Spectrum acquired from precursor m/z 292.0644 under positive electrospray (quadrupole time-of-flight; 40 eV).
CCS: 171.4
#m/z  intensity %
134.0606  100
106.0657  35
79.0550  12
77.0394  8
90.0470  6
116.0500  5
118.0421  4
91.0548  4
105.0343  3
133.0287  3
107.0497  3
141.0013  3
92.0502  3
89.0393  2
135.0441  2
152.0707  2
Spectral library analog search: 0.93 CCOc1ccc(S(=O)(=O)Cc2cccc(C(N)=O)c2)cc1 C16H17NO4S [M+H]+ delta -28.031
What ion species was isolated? [M+H]+
Which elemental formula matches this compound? C14H13NO4S
Index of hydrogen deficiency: 9
Resolved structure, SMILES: NC(=O)c1cccc(CS(=O)(=O)c2ccc(O)cc2)c1
